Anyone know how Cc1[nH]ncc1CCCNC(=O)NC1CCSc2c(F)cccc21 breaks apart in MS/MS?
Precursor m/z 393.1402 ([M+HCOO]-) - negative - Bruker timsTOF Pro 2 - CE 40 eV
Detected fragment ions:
strong (>30%): 154.0134 182.0446
medium (5-30%): 127.0022
weak (<5%): 138.1036
Collision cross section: 191.9
